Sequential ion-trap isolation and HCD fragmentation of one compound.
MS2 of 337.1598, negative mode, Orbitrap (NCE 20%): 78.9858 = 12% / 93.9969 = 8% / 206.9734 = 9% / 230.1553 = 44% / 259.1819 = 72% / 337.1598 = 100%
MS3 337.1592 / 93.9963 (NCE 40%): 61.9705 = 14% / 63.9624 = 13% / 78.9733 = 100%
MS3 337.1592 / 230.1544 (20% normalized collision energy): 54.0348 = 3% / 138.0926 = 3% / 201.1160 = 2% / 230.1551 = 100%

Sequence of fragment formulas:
C17H25N2O3S-, minus C16H21NO gives CH4NO2S-
C17H25N2O3S-, minus C2H5NO2S gives C15H20NO-
Q: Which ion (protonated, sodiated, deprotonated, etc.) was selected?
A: [M-H]-
Q: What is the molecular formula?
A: C17H26N2O3S
Q: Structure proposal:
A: c1cc(C(CC)NC(=O)C2CCCN(S(C)(=O)=O)C2)ccc1C
